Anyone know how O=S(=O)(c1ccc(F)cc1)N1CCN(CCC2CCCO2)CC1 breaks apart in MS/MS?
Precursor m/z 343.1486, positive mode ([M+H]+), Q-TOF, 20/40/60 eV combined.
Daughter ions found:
- s, above 30% of base peak: 257.076, 343.149
- m, 5-30%: 97.076, 99.092
- w, below 5%: 70.065, 83.061, 85.076, 259.073
Collision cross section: 179.0
